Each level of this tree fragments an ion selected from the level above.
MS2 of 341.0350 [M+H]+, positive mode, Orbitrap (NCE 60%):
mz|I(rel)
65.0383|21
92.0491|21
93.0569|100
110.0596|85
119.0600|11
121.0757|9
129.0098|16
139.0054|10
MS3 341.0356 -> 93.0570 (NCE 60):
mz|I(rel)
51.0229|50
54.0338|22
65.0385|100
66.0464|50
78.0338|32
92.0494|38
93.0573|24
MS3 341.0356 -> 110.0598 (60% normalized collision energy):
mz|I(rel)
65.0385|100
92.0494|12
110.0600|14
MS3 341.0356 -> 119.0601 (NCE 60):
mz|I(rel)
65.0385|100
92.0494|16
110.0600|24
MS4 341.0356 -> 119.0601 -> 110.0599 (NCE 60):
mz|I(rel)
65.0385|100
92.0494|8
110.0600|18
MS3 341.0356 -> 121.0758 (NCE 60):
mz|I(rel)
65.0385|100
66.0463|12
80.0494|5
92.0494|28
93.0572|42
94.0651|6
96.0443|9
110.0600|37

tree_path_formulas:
C14H14ClN2O4S+ -(C8H7ClNO4S)-> C6H7N+
C14H14ClN2O4S+ -(C7H7ClO4S)-> C7H7N2+
C14H14ClN2O4S+ -(C7H5ClO4S)-> C7H9N2+
formula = C14H13ClN2O4S
smiles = O=C(O)CN(Cc1ccccn1)S(=O)(=O)c1cccc(Cl)c1
